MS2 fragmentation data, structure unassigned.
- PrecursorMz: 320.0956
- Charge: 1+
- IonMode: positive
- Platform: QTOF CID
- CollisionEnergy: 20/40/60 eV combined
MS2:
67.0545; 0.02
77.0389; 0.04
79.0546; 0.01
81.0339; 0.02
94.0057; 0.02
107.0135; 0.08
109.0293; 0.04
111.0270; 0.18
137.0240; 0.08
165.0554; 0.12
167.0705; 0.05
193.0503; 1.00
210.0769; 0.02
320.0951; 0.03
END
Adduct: [M+H]+. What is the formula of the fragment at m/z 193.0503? C10H9O4+. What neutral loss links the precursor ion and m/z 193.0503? C6H9NS. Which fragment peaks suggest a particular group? 77.0389 = phenyl. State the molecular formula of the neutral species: C16H17NO4S. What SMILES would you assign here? COc1cc(C(=O)NCCc2ccsc2)cc2c1OCCO2. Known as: 8-methoxy-N-[2-(thiophen-3-yl)ethyl]-2,3-dihydro-1,4-benzodioxine-6-carboxamide.
